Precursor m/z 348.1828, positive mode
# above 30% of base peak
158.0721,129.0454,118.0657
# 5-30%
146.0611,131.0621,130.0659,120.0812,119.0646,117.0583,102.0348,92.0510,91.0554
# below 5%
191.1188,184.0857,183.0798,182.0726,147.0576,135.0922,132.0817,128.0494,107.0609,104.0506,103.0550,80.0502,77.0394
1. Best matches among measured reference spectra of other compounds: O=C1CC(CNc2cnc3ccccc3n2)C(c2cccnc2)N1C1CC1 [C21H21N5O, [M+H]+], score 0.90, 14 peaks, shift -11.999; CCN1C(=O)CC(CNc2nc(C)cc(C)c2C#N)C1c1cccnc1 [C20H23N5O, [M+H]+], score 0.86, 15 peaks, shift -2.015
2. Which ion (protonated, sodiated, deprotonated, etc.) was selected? [M+H]+
3. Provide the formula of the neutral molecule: C20H21N5O
4. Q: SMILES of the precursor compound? CCN1C(=O)CC(CNc2cnc3ccccc3n2)C1c1cccnc1
5. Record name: (4S,5R)-1-ethyl-5-(pyridin-3-yl)-4-{[(quinoxalin-2-yl)amino]methyl}pyrrolidin-2-one
6. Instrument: Bruker timsTOF Pro 2
7. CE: 60 eV
8. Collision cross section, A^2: 182.9
